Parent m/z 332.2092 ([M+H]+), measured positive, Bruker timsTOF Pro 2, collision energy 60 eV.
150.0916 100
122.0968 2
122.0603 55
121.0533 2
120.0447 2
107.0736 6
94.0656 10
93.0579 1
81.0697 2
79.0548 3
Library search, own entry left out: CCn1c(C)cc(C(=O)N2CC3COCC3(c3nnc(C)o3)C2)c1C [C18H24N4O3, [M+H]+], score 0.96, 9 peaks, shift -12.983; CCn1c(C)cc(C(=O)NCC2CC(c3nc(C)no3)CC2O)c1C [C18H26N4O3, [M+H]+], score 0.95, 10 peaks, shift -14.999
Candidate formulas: C17H25N5O2 (+3.3 ppm), C12H26ClN9 (+5.9 ppm), C14H26F5N3 (-8.3 ppm), C22H25N3 (-8.8 ppm); 16 CHNOPSFCl formulas within 10 ppm
Elemental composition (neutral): C17H25N5O2
Putative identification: 1-ethyl-N,2,5-trimethyl-N-{[(2S,3S)-3-(1H-1,2,4-triazol-5-yl)oxolan-2-yl]methyl}-1H-pyrrole-3-carboxamide
Proposed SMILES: CCn1c(C)cc(C(=O)N(C)CC2OCCC2c2ncn[nH]2)c1C
